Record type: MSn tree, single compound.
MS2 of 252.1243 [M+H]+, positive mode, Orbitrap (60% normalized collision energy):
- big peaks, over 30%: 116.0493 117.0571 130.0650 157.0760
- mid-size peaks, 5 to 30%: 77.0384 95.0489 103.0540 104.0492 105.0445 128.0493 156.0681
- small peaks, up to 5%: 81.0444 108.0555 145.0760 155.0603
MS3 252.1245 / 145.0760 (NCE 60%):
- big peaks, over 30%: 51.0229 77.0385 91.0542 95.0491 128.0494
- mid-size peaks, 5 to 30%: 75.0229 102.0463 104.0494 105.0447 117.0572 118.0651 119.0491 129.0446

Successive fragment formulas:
C14H14N5+, minus C5H5N3 gives C9H9N2+
1. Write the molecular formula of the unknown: C14H13N5
2. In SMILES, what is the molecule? c1ccc(-n2ccc(CNc3cnccn3)n2)cc1
